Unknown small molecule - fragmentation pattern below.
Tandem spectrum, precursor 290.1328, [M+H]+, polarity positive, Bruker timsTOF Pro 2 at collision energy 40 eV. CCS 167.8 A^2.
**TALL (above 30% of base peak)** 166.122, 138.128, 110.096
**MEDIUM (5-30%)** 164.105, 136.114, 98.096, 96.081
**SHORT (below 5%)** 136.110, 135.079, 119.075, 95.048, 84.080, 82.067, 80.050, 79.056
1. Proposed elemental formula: C15H19N3OS
2. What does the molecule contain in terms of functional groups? tertiary amine, piperidine, pyrrolidine, thiophene
3. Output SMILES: CC1CC2CCC(c3nc(-c4ccsc4)no3)CN2C1
